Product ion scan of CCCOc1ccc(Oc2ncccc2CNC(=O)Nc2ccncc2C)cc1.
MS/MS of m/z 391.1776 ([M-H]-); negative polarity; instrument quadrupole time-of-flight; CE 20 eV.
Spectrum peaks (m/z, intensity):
- intense, > 30 %: 107.0616 [C6H7N2-]
- moderate, 5–30 %: 239.0936 [C13H11N4O-] 257.1304 [C15H17N2O2-] 391.1778 [C22H23N4O3-]
- faint, ≤ 5 %: 283.1076 [C16H15N2O3-]
